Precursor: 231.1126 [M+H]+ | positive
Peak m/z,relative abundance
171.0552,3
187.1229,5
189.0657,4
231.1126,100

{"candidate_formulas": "C13H14N2O2 (-0.9 ppm), C10H18ClF3 (+1.8 ppm), C8H15ClN6 (+2.8 ppm), C8H14F4N2O (+4.8 ppm); 7 CHNOPSFCl formulas within 5 ppm", "formula": "C13H14N2O2", "fragments": "189.0657 C10H9N2O2+; 187.1229 C12H15N2+", "groups": "carboxylic acid; benzene ring; pyrazole", "smiles": "CCc1c(C(=O)O)cnn1-c1ccccc1C", "name": "5-ethyl-1-(2-methylphenyl)-1H-pyrazole-4-carboxylic acid", "instrument": "Orbitrap ID-X", "collision_energy": "NCE 20%"}
